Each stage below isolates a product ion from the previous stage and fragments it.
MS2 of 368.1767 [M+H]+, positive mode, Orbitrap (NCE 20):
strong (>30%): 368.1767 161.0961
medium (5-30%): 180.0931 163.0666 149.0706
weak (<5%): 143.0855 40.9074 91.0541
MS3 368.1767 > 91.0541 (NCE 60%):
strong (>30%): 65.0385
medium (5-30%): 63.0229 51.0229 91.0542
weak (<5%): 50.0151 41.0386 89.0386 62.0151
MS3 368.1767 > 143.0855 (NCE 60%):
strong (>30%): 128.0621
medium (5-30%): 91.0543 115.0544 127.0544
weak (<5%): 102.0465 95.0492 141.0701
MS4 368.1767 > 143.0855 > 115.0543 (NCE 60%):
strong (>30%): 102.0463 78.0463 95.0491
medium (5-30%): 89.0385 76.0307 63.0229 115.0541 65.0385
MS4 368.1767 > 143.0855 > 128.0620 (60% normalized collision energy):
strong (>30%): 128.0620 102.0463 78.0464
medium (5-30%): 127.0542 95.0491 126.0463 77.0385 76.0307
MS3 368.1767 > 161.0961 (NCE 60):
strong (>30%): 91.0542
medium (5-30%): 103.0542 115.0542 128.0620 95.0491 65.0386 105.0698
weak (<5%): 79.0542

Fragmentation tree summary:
C21H23FN3O2+ -(C14H16FN3O2)-> C7H7+
C21H23FN3O2+ -(C10H12FN3O2)-> C11H11+ -(C2H4)-> C9H7+
C21H23FN3O2+ -(C10H12FN3O2)-> C11H11+ -(CH3)-> C10H8+
C21H23FN3O2+ -(C10H10FN3O)-> C11H13O+
Elemental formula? C21H22FN3O2. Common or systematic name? N-[(5-fluoro-1-methyl-1H-1,3-benzodiazol-2-yl)methyl]-4-phenyloxane-4-carboxamide. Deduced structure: Cn1c(CNC(=O)C2(c3ccccc3)CCOCC2)nc2cc(F)ccc21.
